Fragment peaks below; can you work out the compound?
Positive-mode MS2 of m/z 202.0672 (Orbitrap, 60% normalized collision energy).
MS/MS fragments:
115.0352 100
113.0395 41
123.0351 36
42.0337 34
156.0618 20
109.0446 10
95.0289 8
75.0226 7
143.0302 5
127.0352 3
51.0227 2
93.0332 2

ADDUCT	[M+H]+
FORMULA	C9H9F2NO2
SMILES	CNC(C(=O)O)c1cc(F)ccc1F
